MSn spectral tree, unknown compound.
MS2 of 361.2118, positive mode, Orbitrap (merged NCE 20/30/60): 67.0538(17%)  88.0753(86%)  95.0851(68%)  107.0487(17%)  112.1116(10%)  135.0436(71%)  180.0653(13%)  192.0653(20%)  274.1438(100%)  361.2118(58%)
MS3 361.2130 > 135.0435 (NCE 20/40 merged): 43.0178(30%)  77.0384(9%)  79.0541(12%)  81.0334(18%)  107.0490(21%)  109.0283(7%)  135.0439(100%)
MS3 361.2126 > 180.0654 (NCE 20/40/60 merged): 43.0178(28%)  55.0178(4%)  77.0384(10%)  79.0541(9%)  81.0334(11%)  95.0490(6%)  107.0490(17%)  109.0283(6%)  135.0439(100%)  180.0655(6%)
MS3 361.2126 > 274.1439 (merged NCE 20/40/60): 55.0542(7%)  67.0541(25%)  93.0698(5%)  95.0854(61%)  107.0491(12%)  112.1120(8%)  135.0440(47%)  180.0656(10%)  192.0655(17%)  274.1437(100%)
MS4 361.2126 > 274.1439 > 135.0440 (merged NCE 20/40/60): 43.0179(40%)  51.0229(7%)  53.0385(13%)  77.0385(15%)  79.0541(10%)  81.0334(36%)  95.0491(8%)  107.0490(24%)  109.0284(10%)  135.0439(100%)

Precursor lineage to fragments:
C20H29N2O4+ -(C12H22N2O2)-> C8H7O2+
C20H29N2O4+ -(C11H19NO)-> C9H10NO3+
C20H29N2O4+ -(C4H9NO)-> C16H20NO3+ -(C8H13NO)-> C8H7O2+
Adduct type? [M+H]+. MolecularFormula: C20H28N2O4. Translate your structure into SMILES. O1CC(C(=O)NCC2(N3CCOCC3)CCCCC2)Oc2ccccc21.
